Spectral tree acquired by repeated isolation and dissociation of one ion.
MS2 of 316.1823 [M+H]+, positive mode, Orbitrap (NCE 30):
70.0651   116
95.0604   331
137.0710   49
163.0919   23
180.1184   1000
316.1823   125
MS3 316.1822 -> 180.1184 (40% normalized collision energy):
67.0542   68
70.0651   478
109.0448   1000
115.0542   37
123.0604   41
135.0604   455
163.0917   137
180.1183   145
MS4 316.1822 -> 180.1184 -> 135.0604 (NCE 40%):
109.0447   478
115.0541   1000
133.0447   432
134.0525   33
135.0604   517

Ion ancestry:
C18H23FN3O+ -(C7H8N2O)-> C11H15FN+ -(C2H7N)-> C9H8F+
Assigned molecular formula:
C18H22FN3O
Annotation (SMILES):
Cn1cc(CCC(=O)N2CCCC2Cc2cccc(F)c2)cn1
